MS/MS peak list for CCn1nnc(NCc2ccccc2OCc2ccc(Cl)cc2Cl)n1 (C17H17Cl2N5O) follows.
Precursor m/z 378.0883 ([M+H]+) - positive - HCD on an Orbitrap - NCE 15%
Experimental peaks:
30-100%: m/z 158.976 [C7H5Cl2+], 265.018 [C14H11Cl2O+]
5-30%: m/z 114.077 [C3H8N5+], 126.077 [C4H8N5+], 272.047, 378.088 [C17H18Cl2N5O+]
